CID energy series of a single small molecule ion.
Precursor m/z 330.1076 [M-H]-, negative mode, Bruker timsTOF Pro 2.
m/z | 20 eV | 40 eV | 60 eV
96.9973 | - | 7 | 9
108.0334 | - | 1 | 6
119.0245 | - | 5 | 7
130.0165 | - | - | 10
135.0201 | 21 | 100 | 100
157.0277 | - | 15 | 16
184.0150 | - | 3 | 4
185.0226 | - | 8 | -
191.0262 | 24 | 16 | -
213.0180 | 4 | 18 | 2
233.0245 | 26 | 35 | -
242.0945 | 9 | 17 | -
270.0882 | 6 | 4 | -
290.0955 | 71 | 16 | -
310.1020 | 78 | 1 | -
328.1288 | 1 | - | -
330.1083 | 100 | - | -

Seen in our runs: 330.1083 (C14H15F3N3O3-) tops the low-energy scan, 135.0201 (C6H3N2O2-) tops the high-energy scan.
- Assigned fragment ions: 310.1020 C14H14F2N3O3-, 290.0955 C14H13FN3O3-, 135.0201 C6H3N2O2-, 130.0165 C7H2N2O-
- Molecular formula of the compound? C14H16F3N3O3
- SMILES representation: CC(C)CN(CC(F)(F)F)C(=O)Cn1c(=O)oc2cccnc21
